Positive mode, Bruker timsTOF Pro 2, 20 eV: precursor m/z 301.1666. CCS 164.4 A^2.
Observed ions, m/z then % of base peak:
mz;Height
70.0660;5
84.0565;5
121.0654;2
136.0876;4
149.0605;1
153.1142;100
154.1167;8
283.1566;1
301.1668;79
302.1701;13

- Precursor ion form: [M+H]+
- Formula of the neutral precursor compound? C16H20N4O2
- Functional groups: amide; phenol; benzene ring; pyrrolidine
- Enter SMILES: Cc1nc(C2CCCN2C(=O)CCc2cccc(O)c2)n[nH]1
